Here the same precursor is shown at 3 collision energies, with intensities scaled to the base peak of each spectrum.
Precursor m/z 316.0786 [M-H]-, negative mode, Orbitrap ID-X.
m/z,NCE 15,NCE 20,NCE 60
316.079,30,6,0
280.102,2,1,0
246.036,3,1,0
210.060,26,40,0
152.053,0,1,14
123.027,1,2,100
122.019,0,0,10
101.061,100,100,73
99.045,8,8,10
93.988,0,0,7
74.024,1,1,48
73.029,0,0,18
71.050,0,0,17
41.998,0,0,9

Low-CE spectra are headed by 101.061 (C5H9O2-); high-CE spectra are headed by 123.027 (C7H7S-).
fragments	210.060 C10H12NO2S-, 152.053 C8H10NS-, 123.027 C7H7S-, 122.019 C7H6S-, 101.061 C5H9O2-, 99.045 C5H7O2-, 74.024 C2H4NO2-, 73.029 C3H5O2-
formula	C14H20ClNO3S
smiles	Clc1ccc(CCCCNC(=O)C(O)C2(O)CCC2)s1
